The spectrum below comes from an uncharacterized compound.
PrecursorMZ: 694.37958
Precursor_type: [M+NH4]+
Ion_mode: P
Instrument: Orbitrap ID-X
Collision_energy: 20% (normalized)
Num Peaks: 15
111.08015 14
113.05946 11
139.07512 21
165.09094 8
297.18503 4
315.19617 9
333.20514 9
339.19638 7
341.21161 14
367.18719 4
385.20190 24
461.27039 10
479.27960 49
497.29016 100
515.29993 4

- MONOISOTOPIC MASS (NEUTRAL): 676.3459
- Calculated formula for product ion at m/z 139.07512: C8H11O2+
- Determine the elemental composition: C36H52O12
- Superclass/class: Steroids and steroid derivatives / Steroidal glycosides
- Structure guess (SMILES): CC(C)(O)C=CC(=O)C(C)(O)C1C(O)CC2(C)C3CC=C4C(C=C(OC5OC(CO)C(O)C(O)C5O)C(=O)C4(C)C)C3(C)C(=O)CC12C
- So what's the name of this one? Cucurbitacine I glucoside
